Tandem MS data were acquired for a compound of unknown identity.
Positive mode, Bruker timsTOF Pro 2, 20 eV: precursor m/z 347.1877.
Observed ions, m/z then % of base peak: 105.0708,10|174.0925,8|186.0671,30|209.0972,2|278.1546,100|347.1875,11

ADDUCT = [M+H]+
FORMULA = C21H22N4O
SMILES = n1cnn(Cc2ccccc2C(=O)N(Cc2cccc(C)c2)C2CC2)c1
NAME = N-cyclopropyl-N-[(3-methylphenyl)methyl]-2-[(1H-1,2,4-triazol-1-yl)methyl]benzamide
